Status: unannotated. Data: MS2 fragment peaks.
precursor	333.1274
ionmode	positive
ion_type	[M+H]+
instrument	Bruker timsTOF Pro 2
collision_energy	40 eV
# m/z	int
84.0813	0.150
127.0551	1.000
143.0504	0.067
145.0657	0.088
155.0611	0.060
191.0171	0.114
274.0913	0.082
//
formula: C17H20N2O3S
smiles: CNC(=O)C1CCCCN1S(=O)(=O)c1cccc2ccccc12
